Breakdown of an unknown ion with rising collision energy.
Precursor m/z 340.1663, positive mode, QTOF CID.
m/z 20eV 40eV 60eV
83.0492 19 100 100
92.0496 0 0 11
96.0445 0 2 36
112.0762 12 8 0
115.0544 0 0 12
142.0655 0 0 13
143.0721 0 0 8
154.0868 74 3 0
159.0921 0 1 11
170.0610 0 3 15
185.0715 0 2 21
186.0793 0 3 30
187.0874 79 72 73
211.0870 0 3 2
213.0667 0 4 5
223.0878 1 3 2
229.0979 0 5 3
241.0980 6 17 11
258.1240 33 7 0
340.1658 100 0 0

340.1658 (C19H22N3O3+) rules the low-energy spectrum, and 83.0492 (C5H7O+) rules the high-energy one.
- Ion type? [M+H]+
- So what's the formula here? C19H21N3O3
- Compound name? 3-[(2-methylcyclopropyl)formamido]-N-[3-(pyridin-4-yloxy)phenyl]propanamide
- Please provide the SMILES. C1(C(=O)NCCC(=O)Nc2cccc(Oc3ccncc3)c2)CC1C
